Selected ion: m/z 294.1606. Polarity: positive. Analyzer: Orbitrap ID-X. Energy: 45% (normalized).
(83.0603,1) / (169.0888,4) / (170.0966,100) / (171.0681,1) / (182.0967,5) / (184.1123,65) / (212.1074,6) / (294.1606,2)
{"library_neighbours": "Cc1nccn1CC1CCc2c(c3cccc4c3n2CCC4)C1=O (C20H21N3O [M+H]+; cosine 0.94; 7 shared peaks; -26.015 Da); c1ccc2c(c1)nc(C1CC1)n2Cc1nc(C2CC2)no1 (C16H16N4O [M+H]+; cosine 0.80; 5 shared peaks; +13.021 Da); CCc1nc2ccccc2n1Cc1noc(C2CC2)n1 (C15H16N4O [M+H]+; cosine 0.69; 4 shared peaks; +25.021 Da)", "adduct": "[M+H]+", "formula": "C18H19N3O", "fragments": "212.1074 C14H14NO+; 184.1123 C13H14N+; 170.0966 C12H12N+", "smiles": "n1(CC2CCc3c(c4ccccc4n3C)C2=O)ccnc1C", "name": "ondansetron"}
